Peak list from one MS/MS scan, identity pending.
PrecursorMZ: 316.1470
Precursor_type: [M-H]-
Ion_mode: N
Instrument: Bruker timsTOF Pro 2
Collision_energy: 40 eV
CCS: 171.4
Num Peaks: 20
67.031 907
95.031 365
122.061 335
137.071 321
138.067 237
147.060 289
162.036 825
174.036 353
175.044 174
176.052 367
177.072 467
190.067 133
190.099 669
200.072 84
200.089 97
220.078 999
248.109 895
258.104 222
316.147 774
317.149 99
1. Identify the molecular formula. C17H20FN3O2
2. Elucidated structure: CC(C(=O)NC1(c2ccc(F)cc2)CCOCC1)n1cccn1
